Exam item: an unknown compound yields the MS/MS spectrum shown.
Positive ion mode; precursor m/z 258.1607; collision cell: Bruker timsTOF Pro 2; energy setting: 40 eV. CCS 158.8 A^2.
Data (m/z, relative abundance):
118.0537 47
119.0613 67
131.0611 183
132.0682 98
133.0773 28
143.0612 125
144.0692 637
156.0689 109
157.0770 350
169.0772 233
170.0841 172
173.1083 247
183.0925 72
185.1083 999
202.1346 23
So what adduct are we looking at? [M+H]+. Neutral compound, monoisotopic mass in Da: 257.1528. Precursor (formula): C15H20N3O+. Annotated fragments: 185.1083 C12H13N2+; 173.1083 C11H13N2+; 170.0841 C11H10N2+; 169.0772 C11H9N2+; 157.0770 C10H9N2+; 144.0692 C9H8N2+; 143.0612 C9H7N2+; 131.0611 C8H7N2+. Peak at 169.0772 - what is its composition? C11H9N2+. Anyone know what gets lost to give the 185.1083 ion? C3H7NO. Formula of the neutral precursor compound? C15H19N3O. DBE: 8. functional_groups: amide; benzene ring; imidazole. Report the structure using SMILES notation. C=CCn1c(CCNC(=O)CC)nc2ccccc21.
